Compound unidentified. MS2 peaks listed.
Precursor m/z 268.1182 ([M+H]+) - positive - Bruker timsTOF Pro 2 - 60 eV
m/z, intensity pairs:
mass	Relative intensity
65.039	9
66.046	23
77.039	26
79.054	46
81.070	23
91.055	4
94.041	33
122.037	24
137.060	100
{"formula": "C13H17NO5", "smiles": "CCc1cc(C)c(C(=O)N2CCOC(C(=O)O)C2)o1"}
